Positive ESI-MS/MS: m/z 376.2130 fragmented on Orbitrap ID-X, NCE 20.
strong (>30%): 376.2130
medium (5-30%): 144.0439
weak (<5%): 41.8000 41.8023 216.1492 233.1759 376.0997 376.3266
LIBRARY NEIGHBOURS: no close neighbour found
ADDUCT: [M+H]+
NEUTRAL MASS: 375.2059
CANDIDATE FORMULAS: C22H25N5O (-0.5 ppm), C16H32F3NO3S (+0.6 ppm), C22H33NS2 (+0.8 ppm), C12H31F2N7S2 (+1.8 ppm), C13H31ClFN5O4 (+2.3 ppm); 22 CHNOPSFCl formulas within 5 ppm
FORMULA: C22H25N5O
PRECURSOR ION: C22H26N5O+
FRAGMENTS: 144.0439 C9H6NO+
SMILES: O=C(NC1CCN(c2cc3c(nn2)CCCC3)CC1)c1cccc2[nH]ccc12
